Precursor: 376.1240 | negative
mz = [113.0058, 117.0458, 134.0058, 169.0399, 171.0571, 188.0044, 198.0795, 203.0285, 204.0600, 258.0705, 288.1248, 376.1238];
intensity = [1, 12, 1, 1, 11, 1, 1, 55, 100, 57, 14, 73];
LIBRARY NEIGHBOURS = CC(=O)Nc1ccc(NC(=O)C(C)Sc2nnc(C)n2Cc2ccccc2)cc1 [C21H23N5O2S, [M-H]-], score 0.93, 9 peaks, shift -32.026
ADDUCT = [M-H]-
NEUTRAL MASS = 377.1310
FORMULA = C20H19N5OS
FRAGMENTS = 258.0705 C13H12N3OS-, 204.0600 C10H10N3S-, 203.0285 C10H7N2OS-, 171.0571 C10H7N2O-, 117.0458 C7H5N2-
GROUPS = amide, nitrile, thioether, benzene ring
SMILES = Cc1nnc(SC(C)C(=O)Nc2cccc(C#N)c2)n1Cc1ccccc1
INSTRUMENT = Bruker timsTOF Pro 2
COLLISION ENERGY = 20 eV
CCS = 189.5
